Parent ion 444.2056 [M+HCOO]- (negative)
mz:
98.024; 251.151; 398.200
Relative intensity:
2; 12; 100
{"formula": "C21H26FN5O2", "precursor_ion": "C22H27FN5O4-", "fragments": "398.200 C21H25FN5O2-, 251.151 C12H19N4O2-", "smiles": "CC(=O)NC(Cc1c[nH]c2cc(F)ccc12)C(=O)Nc1cc(CC(C)(C)C)[nH]n1", "name": "N-[3-(2,2-dimethylpropyl)-1H-pyrazol-5-yl]-2-acetamido-3-(6-fluoro-1H-indol-3-yl)propanamide", "instrument": "Orbitrap ID-X", "collision_energy": "NCE 20"}
